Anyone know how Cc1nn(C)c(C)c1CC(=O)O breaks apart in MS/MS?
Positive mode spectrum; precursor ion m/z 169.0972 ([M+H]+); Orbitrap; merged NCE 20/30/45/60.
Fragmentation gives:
# Abundant, over 30%
123.0913 [C7H11N2+], 169.0971 [C8H13N2O2+]
# Less abundant, 5 to 30%
56.0492, 82.0647, 97.0757 [C5H9N2+], 109.0757 [C6H9N2+]
# Low abundance, up to 5%
42.0336, 68.0491, 83.0600, 109.0147, 125.1071 [C7H13N2+], 127.0500
